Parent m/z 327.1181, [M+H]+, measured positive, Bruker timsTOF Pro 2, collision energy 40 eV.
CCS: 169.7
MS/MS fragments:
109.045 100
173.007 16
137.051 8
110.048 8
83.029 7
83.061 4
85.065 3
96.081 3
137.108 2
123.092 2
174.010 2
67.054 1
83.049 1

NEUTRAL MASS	326.1100
PRECURSOR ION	C15H20FN2O3S+
FORMULA	C15H19FN2O3S
RDBE	7
GROUPS	nitrile; sulfonamide; benzene ring; aryl fluoride
SMILES	Cc1cc(S(=O)(=O)N(CCC#N)CC2CCOC2)ccc1F
